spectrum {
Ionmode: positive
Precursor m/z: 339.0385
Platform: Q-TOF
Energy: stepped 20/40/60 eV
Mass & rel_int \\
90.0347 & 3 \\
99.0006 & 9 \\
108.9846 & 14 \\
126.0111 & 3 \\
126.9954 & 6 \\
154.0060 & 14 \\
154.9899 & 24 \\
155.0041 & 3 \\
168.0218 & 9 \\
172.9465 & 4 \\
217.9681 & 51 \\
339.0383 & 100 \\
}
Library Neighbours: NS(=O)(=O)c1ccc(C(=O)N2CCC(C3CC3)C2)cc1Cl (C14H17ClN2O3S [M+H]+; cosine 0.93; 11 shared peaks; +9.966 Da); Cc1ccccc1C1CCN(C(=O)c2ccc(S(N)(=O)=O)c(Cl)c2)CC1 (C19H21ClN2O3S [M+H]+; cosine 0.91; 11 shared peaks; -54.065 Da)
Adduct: [M+H]+
Neutral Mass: 338.0303
Formula: C12H13ClF2N2O3S
Fragments: 217.9681 C7H5ClNO3S+, 154.0060 C7H5ClNO+
Groups: amide, sulfonamide, benzene ring, aryl chloride
Smiles: Clc1cc(C(=O)N2CC(CC(F)F)C2)ccc1S(N)(=O)=O
Name: 2-chloro-4-[3-(2,2-difluoroethyl)azetidine-1-carbonyl]benzene-1-sulfonamide
